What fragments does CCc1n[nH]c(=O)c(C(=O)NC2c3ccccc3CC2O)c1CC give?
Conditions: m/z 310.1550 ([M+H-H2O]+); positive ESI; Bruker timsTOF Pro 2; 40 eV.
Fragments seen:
(91.054,7) C7H7+ / (105.070,31) C8H9+
(115.055,29) C9H7+ / (132.081,7) C9H10N+
(133.065,73) C9H9O+ / (178.098,100) C9H12N3O+
(179.081,10) C9H11N2O2+
CCS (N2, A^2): 172.5
